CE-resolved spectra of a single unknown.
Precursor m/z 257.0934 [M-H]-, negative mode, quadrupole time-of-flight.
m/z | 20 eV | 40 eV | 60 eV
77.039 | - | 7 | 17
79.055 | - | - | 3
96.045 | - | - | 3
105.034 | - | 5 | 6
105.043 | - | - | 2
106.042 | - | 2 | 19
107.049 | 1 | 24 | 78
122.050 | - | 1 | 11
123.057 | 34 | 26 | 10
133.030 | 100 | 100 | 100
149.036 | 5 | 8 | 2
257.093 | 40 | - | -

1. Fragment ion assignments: 133.030 C8H5O2-, 123.057 C6H7N2O-, 107.049 C7H7O-, 106.042 C7H6O-, 77.039 C6H5-
2. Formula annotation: C14H14N2O3
3. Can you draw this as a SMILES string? c1ccc(O)c(CC(=O)Nc2c[nH]c(=O)c(C)c2)c1
